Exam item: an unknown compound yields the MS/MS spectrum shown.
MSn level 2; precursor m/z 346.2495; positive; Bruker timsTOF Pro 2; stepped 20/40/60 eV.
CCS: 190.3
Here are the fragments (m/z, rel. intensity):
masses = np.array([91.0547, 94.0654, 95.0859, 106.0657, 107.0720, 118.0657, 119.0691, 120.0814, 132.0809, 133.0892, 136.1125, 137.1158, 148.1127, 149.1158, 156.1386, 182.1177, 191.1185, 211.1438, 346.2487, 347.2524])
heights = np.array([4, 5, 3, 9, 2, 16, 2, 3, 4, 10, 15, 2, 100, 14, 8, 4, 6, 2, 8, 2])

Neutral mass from [M+H]+: 346.2495 - 1.0073 = 345.2422 Da.
10 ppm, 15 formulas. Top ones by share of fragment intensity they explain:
C13H31N9S -0.3 ppm, 73%
C20H31N3O2 +1.7 ppm, 97%
C13H28FN9O +6.2 ppm, 85%
C16H27N9 +9.5 ppm, 80%
C25H31N -9.9 ppm, 80%
We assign C20H31N3O2, which fits the MS/MS peaks best (+1.7 ppm; RDBE = 7).
With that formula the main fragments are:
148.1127 C10H14N+, loss of C10H18N2O2
136.1125 C9H14N+, loss of C11H18N2O2
133.0892 C9H11N+, loss of C11H21N2O2
118.0657 C8H8N+, loss of C12H24N2O2
106.0657 C7H8N+, loss of C13H24N2O2
Explained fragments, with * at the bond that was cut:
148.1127 *Cc1ccc(NCCC)cc1
136.1125 *c1ccc(NCCC)cc1
133.0892 *c1ccc(NCCC)cc1
The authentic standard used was N-{[4-(propylamino)phenyl]methyl}-1-oxa-4-azaspiro[5.5]undecane-4-carboxamide, C20H31N3O2, SMILES C1CCCCC12CN(C(=O)NCc1ccc(NCCC)cc1)CCO2.
